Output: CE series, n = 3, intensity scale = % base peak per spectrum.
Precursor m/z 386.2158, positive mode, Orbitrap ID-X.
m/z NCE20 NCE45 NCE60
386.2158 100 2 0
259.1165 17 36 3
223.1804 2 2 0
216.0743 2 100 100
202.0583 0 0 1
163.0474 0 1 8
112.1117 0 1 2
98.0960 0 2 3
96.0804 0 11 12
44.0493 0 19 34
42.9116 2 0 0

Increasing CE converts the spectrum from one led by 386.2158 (C18H27F3N5O+) to one led by 216.0743 (C9H9F3N3+).
Q: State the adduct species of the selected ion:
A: [M+H]+
Q: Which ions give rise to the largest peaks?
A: 259.1165 C11H14F3N4+, 216.0743 C9H9F3N3+, 96.0804 C6H10N+, 44.0493 C2H6N+
Q: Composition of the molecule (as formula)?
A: C18H26F3N5O
Q: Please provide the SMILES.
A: O=C(CN1CCC(Nc2cc(C(F)(F)F)ncn2)CC1)N1CCCCCC1
